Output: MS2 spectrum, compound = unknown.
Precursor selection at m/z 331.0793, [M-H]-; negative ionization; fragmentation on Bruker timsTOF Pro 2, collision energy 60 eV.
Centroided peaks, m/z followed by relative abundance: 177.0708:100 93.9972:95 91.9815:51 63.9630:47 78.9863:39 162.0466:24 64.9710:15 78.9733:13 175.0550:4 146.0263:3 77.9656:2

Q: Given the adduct [M-H]-, what is the neutral mass? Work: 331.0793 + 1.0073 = 332.0866 Da.
Searched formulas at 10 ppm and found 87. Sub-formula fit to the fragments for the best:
C11H14F2N6O2S -0.4 ppm, 100%
C13H20N2O4S2 +0.4 ppm, 100%
C8H21ClN6O2S2 +3.0 ppm, 100%
Rather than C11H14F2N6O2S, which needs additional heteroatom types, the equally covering C13H20N2O4S2 is selected (+0.4 ppm, RDBE 5).
Given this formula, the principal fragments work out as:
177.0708 C6H13N2O2S-, loss of C7H6O2S
162.0466 C5H10N2O2S-, loss of C8H9O2S
93.9972 CH4NO2S-, loss of C12H15NO2S
91.9815 CH2NO2S-, loss of C12H17NO2S
78.9863 CH3O2S-, loss of C12H16N2O2S
64.9710 HO2S-, loss of C13H18N2O2S
63.9630 O2S-, loss of C13H19N2O2S
Matched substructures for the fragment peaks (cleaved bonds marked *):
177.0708 *N1CCCC(NS(C)(=O)=O)C1
93.9972 *NS(C)(=O)=O
91.9815 *NS(C)(=O)=O
78.9863 *S(C)(=O)=O
Assigned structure CS(=O)(=O)NC1CCCN(S(=O)(=O)Cc2ccccc2)C1; molecular formula C13H20N2O4S2.
